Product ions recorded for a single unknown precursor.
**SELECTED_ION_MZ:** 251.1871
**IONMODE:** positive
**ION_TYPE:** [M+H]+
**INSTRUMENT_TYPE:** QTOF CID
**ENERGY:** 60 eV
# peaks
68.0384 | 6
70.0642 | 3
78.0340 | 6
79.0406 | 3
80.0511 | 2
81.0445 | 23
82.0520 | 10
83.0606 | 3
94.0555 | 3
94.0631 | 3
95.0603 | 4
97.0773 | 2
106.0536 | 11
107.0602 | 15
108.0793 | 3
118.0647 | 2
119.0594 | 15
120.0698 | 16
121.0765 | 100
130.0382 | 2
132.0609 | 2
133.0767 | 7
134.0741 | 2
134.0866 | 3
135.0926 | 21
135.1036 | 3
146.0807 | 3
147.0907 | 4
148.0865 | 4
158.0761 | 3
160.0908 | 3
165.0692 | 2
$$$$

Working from [M+H]+: M = 251.1871 - 1.0073 = 250.1798 Da.
10 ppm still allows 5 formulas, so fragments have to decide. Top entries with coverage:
C13H22N4O +1.8 ppm, 83%
C10H23FN4O2 -2.7 ppm, 26%
C11H27N2O2P -4.8 ppm, 23%
C12H27ClN2O -5.5 ppm, 11%
Fragment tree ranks C13H22N4O first (+1.8 ppm, RDBE 5).
Annotated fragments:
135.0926 C8H11N2+, loss of C5H12N2O
121.0765 C7H9N2+, loss of C6H14N2O
120.0698 C7H8N2+, loss of C6H15N2O
119.0594 C7H7N2+, loss of C6H16N2O
107.0602 C6H7N2+, loss of C7H16N2O
106.0536 C6H6N2+, loss of C7H17N2O
81.0445 C4H5N2+, loss of C9H18N2O
Verdict: c1cnc2n1CCC(CN(C)C(=O)CN(C)C)C2 (formula C13H22N4O).
